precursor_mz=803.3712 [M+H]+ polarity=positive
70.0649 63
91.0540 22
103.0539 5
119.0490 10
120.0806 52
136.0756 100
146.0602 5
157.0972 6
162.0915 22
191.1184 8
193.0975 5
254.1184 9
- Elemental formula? C40H50N8O10
- Major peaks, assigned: 191.1184 C11H15N2O+, 162.0915 C10H12NO+, 157.0972 C7H13N2O2+, 136.0756 C8H10NO+, 120.0806 C8H10N+, 119.0490 C8H7O+, 91.0540 C7H7+, 70.0649 C4H8N+
- Substructures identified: amide, phenol, alcohol, primary amine, benzene ring, pyrrolidine
- What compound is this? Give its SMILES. CC(NC(=O)C(N)Cc1ccc(O)cc1)C(=O)NC(Cc1ccccc1)C(=O)NCC(=O)NC(Cc1ccc(O)cc1)C(=O)N1CCCC1C(=O)NC(CO)C(N)=O
- Any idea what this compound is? Dermorphin
- Instrument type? Orbitrap ID-X
- Energy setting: NCE 60
